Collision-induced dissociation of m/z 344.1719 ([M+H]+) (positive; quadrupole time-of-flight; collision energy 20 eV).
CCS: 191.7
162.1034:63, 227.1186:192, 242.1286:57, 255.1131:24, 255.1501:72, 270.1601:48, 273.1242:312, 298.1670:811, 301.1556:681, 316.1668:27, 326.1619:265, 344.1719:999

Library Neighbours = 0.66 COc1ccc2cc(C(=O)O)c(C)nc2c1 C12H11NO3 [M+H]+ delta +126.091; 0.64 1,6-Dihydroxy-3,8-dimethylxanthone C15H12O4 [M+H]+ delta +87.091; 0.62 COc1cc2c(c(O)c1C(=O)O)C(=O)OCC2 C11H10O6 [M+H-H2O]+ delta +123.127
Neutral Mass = 343.1644
Formula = C17H21N5O3
Smiles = CCn1nnnc1-c1cccc(NC(=O)C2CCC(C(=O)O)CC2)c1
